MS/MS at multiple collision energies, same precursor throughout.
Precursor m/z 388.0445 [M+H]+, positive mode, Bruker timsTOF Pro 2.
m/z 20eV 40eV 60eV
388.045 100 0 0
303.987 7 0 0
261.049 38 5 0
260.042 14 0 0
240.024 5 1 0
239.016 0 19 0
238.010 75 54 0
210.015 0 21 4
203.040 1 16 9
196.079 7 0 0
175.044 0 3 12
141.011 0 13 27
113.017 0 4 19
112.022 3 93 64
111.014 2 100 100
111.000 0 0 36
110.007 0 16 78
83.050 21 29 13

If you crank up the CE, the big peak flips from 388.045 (C16H19ClNO4S2+) to 111.014 (C5H5NS+).
MolecularFormula: C16H18ClNO4S2. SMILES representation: O=S(=O)(Cc1csc(COc2ccc(Cl)cc2)n1)C1CCOCC1. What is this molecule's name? 2-[(4-chlorophenoxy)methyl]-4-[(oxane-4-sulfonyl)methyl]-1,3-thiazole.
